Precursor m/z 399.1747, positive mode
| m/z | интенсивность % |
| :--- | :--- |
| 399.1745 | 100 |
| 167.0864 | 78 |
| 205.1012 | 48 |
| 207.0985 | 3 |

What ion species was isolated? [M+H]+
Formulas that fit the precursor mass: C22H26N2O3S (+2.5 ppm), C21H28ClFO4 (+3.5 ppm), C16H26ClF3N4O2 (-5.6 ppm), C21H25F3O4 (-7.7 ppm); 117 CHNOPSFCl formulas within 10 ppm
Write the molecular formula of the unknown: C22H26N2O3S
Identify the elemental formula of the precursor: C22H27N2O3S+
Which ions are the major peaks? 167.0864 C13H11+
Equivalents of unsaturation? 11
Proposed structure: C1CN(C2CCS(=O)(=O)C2)CCN1C(=O)C(c1ccccc1)c1ccccc1
Which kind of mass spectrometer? Bruker timsTOF Pro 2
Collision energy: 20 eV
Collision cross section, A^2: 198.5
